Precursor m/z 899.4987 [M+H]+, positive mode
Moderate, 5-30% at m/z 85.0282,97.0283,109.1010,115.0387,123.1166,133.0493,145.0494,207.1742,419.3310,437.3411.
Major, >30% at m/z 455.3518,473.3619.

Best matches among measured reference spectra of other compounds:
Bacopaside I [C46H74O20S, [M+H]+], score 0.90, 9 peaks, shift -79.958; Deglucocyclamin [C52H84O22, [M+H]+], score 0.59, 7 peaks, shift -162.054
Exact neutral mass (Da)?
898.4926
Identify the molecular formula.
C46H74O17
Determine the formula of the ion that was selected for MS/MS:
C46H75O17+
Peak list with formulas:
473.3619 C30H49O4+, 455.3518 C30H47O3+, 437.3411 C30H45O2+, 145.0494 C6H9O4+, 133.0493 C5H9O4+, 115.0387 C5H7O3+, 109.1010 C8H13+, 97.0283 C5H5O2+
For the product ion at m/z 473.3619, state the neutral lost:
C16H26O13
Which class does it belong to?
Prenol lipids
NPClassifier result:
Terpenoids; Triterpenoids
Can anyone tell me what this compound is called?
Bacopasaponin C
Resolved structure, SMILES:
CC(C)=CC1COC23CC4(CO2)C(CCC2C5(C)CCC(OC6OCC(O)C(OC7OC(CO)C(O)C(O)C7O)C6OC6OC(CO)C(O)C6O)C(C)(C)C5CCC24C)C3C1(C)O
MS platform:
Orbitrap ID-X
Energy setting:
NCE 20
